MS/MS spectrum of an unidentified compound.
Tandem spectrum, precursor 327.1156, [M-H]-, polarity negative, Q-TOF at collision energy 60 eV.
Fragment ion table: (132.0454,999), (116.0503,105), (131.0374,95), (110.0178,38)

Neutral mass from [M-H]-: 327.1156 + 1.0073 = 328.1229 Da.
Of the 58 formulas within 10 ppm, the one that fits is C18H17FN2O3 (+1.7 ppm, RDBE 11).
Breaking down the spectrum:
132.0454 C8H6NO-, loss of C10H10FNO2
131.0374 C8H5NO-, loss of C10H11FNO2
116.0503 C8H6N-, loss of C10H10FNO3
110.0178 C6H3FO-, loss of C12H13N2O2
What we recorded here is 4-fluoro-3-methoxy-N-[2-(2-oxo-2,3-dihydro-1H-indol-1-yl)ethyl]benzamide, with formula C18H17FN2O3 and SMILES c1cccc2c1CC(=O)N2CCNC(=O)c1ccc(F)c(OC)c1.
